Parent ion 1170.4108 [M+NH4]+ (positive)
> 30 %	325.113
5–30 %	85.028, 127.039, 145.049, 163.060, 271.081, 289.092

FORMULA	C42H72O36
RDBE	7
CLASS	Organic oxygen compounds / Organooxygen compounds
SMILES	C1(O)C(OC2(COC3(COC4(COC5(COC6(COC7(CO)OC(CO)C(O)C7O)OC(CO)C(O)C6O)OC(CO)C(O)C5O)OC(CO)C(O)C4O)OC(CO)C(O)C3O)OC(CO)C(O)C2O)OC(CO)C(O)C1O
NAME	1-Kestoheptaose
INSTRUMENT	Orbitrap ID-X
COLLISION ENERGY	stepped or merged NCE 15/20/60
